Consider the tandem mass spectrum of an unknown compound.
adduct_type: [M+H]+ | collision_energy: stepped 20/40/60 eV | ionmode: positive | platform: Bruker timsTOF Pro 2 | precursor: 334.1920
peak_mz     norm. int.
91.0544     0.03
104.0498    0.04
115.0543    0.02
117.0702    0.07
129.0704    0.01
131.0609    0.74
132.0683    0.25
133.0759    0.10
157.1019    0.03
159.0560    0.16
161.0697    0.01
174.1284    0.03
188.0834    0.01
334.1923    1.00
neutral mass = 333.1841
precursor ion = C21H24N3O+
fragments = 159.0560 C9H7N2O+, 133.0759 C8H9N2+, 132.0683 C8H8N2+, 131.0609 C8H7N2+, 117.0702 C9H9+
diagnostic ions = 91.0544 = benzyl/tropylium
formula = C21H23N3O
rdbe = 12
groups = amide; benzene ring; pyridine; pyrrolidine
smiles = CC1(C)C(c2ccccc2)CCN1C(=O)Cc1c[nH]c2ncccc12
